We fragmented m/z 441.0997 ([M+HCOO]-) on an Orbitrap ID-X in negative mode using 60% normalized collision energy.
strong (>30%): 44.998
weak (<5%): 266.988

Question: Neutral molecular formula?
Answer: C19H22Cl2N2O3
Question: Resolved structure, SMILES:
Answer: c1c(Cl)cc(Cl)cc1N1CC(C(=O)N2CC(C3CCOCC3)C2)CC1=O
